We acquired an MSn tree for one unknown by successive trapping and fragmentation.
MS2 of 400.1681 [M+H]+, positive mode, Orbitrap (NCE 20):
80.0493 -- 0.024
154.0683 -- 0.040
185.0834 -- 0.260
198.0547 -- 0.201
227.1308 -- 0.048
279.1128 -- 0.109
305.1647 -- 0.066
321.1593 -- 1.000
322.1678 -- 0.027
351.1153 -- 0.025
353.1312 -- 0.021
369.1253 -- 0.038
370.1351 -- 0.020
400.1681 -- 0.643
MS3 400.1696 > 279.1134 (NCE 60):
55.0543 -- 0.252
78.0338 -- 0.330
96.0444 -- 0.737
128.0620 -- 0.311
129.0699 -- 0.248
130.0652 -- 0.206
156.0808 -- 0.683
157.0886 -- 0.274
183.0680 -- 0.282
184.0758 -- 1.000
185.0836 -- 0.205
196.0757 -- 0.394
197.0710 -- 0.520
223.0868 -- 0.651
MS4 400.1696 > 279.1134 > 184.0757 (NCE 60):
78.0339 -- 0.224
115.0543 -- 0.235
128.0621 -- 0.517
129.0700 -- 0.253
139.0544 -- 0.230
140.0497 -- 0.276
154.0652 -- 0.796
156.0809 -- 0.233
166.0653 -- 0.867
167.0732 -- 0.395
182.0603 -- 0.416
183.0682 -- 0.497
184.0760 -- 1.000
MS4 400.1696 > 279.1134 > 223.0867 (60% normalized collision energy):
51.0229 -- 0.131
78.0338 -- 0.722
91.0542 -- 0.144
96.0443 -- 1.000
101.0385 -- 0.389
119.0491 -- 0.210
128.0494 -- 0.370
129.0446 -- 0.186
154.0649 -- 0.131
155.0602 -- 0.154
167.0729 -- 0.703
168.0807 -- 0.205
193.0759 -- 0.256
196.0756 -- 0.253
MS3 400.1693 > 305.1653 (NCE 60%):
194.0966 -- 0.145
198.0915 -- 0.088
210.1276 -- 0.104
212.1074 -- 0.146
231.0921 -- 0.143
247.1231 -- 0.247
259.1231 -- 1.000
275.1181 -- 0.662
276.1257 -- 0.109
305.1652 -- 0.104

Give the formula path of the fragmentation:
C21H26N3O3S+ -(C4H11NOS)-> C17H15N2O2+ -(C5H5NO)-> C12H10NO+
C21H26N3O3S+ -(C4H11NOS)-> C17H15N2O2+ -(C3H4O)-> C14H11N2O+
C21H26N3O3S+ -(CH5NO2S)-> C20H21N2O+
FORMULA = C21H25N3O3S
SMILES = CN=S1(=O)CCCC2(CCCN2C(=O)c2cccc(Oc3ccccn3)c2)C1
